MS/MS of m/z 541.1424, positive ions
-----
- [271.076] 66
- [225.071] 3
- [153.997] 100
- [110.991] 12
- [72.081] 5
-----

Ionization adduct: [2M+H]+. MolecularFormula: C11H14N2O4S. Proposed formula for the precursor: C22H29N4O8S2+. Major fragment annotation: 153.997 C6H4NO2S+, 110.991 C5H3OS+, 72.081 C4H10N+. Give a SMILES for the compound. CCCN(CC(=O)O)C(=O)c1ccc(C(N)=O)s1. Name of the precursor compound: 2-[1-(5-carbamoylthiophen-2-yl)-N-propylformamido]acetic acid. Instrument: Bruker timsTOF Pro 2. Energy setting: stepped 20/40/60 eV. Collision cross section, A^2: 212.6.
